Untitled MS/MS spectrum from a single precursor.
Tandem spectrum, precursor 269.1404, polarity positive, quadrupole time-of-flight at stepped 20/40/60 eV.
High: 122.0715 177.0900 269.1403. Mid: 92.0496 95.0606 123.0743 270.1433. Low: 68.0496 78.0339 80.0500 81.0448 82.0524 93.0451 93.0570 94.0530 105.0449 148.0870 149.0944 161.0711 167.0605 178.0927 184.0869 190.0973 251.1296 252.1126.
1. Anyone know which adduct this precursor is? [M+H]+
2. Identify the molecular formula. C15H16N4O
3. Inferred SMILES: O=C1CCCN1c1ccc(NCc2ccccn2)nc1
